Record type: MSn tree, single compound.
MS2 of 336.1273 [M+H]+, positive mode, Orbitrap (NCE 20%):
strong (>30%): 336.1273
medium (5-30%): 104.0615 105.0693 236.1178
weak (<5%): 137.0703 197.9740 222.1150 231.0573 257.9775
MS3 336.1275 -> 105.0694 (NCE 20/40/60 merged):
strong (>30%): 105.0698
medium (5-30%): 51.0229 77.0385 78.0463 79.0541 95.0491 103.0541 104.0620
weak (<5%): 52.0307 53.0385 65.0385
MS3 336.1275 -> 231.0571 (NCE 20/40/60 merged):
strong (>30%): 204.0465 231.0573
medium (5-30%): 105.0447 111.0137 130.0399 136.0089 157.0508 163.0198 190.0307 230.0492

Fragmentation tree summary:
C18H18N5S+ -(C10H9N5S)-> C8H9+
C18H18N5S+ -(C8H9)-> C10H9N5S+
formula: C18H17N5S
smiles: Cc1ccccc1CNc1ccc(-c2nn3c(C)nnc3s2)cc1
